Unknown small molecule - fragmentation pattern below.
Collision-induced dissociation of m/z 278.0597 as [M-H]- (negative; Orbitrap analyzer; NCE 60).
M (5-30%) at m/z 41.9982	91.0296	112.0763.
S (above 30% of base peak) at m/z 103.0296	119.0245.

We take [M-H]-, so the intact neutral weighs 278.0597 + 1.0073 = 279.0670 Da.
Mass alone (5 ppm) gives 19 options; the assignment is C12H13N3O3S, error -2.8 ppm, RDBE 8.
The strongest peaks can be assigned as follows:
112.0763 C6H10NO-, loss of C6H2N2O2S
103.0296 C6H3N2-, loss of C6H9NO3S
41.9982 CNO-, loss of C11H12N2O2S; cyanate
Cleaved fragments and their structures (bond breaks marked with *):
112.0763 *NC(=O)C1CCCC1
103.0296 *c1cncc(C#N)c1
Solution: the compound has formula C12H13N3O3S and SMILES N#Cc1cncc(S(=O)(=O)NC(=O)C2CCCC2)c1.
